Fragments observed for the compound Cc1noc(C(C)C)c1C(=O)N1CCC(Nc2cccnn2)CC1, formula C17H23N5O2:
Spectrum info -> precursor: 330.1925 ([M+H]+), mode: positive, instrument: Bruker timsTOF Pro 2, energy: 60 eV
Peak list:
(71.0497,72) (82.0290,1000) [C4H4NO+] (82.0648,32) [C5H8N+] (96.0562,413) [C4H6N3+] (108.0567,30) [C5H6N3+] (134.0721,36) [C7H8N3+] (152.0709,382) [C8H10NO2+]
